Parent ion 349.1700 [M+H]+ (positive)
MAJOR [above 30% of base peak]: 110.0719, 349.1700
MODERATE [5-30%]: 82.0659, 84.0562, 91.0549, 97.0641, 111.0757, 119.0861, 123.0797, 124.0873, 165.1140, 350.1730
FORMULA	C17H24N4O2S
DIAGNOSTIC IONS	91.0549 = benzyl/tropylium
GROUPS	sulfonamide; benzene ring; piperidine
SMILES	c1(S(=O)(=O)N2CCC(c3nncn3C)CC2)cccc(C(C)C)c1
INSTRUMENT	Bruker timsTOF Pro 2
COLLISION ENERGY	40 eV
CCS	186.0
